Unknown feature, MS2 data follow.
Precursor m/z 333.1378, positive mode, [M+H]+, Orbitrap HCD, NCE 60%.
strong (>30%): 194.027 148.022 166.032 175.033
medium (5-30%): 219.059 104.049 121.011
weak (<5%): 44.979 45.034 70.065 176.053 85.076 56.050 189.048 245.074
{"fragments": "219.059 C11H11N2OS+, 175.033 C9H7N2S+, 148.022 C8H6NS+", "formula": "C16H20N4O2S", "rdbe": "9", "groups": "amide, urea, benzene ring, piperazine", "smiles": "CCNC(=O)N1CCN(C(=O)c2nsc3ccc(C)cc23)CC1"}
